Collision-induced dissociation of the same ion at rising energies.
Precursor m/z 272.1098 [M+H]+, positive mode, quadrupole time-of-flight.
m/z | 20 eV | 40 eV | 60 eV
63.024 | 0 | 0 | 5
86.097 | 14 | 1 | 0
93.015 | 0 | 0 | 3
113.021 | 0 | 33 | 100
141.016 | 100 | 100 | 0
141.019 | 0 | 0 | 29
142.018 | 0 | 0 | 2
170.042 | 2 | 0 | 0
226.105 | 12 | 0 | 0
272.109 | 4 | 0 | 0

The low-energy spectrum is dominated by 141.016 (C7H3F2O+), the high-energy spectrum by 113.021 (C6H3F2+).
fragments	226.105 C12H14F2NO+, 141.016 C7H3F2O+, 113.021 C6H3F2+, 86.097 C5H12N+
formula	C13H15F2NO3
name	2-[1-(2,5-difluorophenyl)-N-(2-methylpropyl)formamido]acetic acid
smiles	c1(F)ccc(F)c(C(=O)N(CC(=O)O)CC(C)C)c1
